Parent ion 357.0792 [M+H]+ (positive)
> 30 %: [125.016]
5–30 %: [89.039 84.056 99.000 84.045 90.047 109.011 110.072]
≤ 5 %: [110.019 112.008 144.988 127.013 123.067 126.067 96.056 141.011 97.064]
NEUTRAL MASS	356.0710
CANDIDATE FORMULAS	C14H17ClN4O3S (+2.6 ppm), C18H19Cl2FO2 (-7.6 ppm), C10H19ClF2O9 (+9.4 ppm); 141 CHNOPSFCl formulas within 10 ppm
FORMULA	C14H17ClN4O3S
DIAGNOSTIC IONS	125.016 = chlorobenzyl
SMILES	Cc1cccc(Cl)c1S(=O)(=O)N1CCOCC1c1ncnn1C
INSTRUMENT	Bruker timsTOF Pro 2
COLLISION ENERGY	60 eV
CCS	170.7
